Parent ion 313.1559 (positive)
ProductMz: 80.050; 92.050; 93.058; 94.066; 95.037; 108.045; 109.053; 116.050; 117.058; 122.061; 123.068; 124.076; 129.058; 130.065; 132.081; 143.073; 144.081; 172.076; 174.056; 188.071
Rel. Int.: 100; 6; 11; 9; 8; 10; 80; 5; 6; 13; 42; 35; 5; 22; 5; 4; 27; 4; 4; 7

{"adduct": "[M+H]+", "formula": "C18H20N2O3", "name": "methyl 1-[(5-methoxypyridin-3-yl)methyl]-1,2,3,4-tetrahydroquinoline-5-carboxylate", "smiles": "COC(=O)c1cccc2c1CCCN2Cc1cncc(OC)c1", "instrument": "Bruker timsTOF Pro 2", "collision_energy": "60 eV", "ccs": "179.9"}
